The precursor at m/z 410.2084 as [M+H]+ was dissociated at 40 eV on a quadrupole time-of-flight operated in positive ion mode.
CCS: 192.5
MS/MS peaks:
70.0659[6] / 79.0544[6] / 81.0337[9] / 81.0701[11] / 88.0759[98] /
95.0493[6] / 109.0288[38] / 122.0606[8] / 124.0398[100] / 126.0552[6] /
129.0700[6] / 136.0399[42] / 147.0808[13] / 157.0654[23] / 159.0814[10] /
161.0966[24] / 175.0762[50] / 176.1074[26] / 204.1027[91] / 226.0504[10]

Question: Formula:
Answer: C23H27N3O4
Question: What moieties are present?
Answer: amide; tertiary amine; nitrile; benzene ring; morpholine; furan
Question: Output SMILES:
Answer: N#Cc1cccc(OCc2ccoc2C(=O)NCC2(N3CCOCC3)CCCC2)c1
Question: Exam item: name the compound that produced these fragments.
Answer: 3-[(3-cyanophenoxy)methyl]-N-{[1-(morpholin-4-yl)cyclopentyl]methyl}furan-2-carboxamide
